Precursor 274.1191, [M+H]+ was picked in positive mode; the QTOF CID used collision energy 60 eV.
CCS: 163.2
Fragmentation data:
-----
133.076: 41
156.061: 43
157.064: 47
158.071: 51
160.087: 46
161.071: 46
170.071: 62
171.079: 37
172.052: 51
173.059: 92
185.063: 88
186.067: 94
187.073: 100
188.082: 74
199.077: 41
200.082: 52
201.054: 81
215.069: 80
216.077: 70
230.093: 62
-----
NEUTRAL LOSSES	C3H6O2 (C3H6O2 (methyl acetate or propionic acid)) to 200.082
FORMULA	C14H15N3O3
GROUPS	methoxy; nitrile; benzene ring
SMILES	COc1ccc(-c2noc(C(C)(C)C#N)n2)c(OC)c1
